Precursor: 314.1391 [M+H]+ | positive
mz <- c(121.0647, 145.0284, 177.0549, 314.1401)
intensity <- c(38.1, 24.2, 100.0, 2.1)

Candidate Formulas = C9H21FN5O4P (+1.0 ppm), C18H19NO4 (+1.3 ppm), C10H23N3O6S (+3.4 ppm), C13H20ClN5O2 (+4.1 ppm); 16 CHNOPSFCl formulas within 5 ppm
Formula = C18H19NO4
Groups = amide, phenol, methoxy, benzene ring
Smiles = COc1cc(C=CC(=O)NCCc2ccc(O)cc2)ccc1O
Name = N-trans-Feruloyltyramine
Reported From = Piper nigrum, Tinospora crispa, Capsicum annuum and 68 more
Instrument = Orbitrap ID-X
Collision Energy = NCE 30%
